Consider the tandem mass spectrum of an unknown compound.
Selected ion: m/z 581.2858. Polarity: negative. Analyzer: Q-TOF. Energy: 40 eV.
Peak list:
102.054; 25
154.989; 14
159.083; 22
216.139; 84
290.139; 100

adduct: [2M-H]-
formula: C16H21NO4
groups: carboxylic acid, amide, benzene ring
smiles: C(=O)(C1CCCOC1c1ccccc1)N(CC)CC(=O)O
